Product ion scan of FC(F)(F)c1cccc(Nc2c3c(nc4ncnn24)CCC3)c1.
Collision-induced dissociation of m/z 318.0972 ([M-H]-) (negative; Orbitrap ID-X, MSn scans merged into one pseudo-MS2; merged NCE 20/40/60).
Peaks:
(41.0141) 0.06, (66.0092) 0.13, (90.0097) 0.02, (120.0255) 0.04, (130.0409) 0.19, (131.0484) 0.05, (132.0567) 0.06, (145.0211) 0.04, (160.0378) 0.26, (174.0784) 0.26, (185.0330) 0.30, (318.0968) 1.00
